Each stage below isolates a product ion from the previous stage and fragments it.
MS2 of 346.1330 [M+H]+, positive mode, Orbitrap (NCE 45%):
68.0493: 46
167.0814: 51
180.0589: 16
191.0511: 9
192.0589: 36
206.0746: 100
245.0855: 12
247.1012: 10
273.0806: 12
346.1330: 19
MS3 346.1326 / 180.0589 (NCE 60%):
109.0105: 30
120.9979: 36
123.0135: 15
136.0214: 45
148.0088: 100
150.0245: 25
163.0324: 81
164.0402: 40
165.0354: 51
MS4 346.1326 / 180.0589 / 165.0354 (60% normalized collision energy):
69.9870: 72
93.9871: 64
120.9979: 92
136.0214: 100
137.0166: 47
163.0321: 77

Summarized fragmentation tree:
C16H20N5O2S+, minus C8H10N2O2 gives C8H10N3S+, minus CH3 gives C7H7N3S+
Formula	C16H19N5O2S
Smiles	CCc1cc2c(N3CCN4C(=O)N(CC)C(=O)C4C3)ncnc2s1
